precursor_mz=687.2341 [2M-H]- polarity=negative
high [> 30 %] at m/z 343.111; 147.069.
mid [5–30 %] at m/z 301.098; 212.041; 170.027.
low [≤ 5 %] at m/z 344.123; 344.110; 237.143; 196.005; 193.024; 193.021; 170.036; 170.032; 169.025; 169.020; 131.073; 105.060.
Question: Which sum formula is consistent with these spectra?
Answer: C18H20N2O3S
Question: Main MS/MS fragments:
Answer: 170.027 C7H8NO2S-
Question: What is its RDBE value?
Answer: 10
Question: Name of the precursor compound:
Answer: N-{5-[(2,3-dihydro-1H-inden-5-yl)sulfamoyl]-2-methylphenyl}acetamide
Question: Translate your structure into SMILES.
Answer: CC(=O)Nc1cc(S(=O)(=O)Nc2ccc3c(c2)CCC3)ccc1C
Question: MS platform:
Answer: Bruker timsTOF Pro 2
Question: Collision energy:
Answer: 60 eV
Question: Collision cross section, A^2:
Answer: 251.2
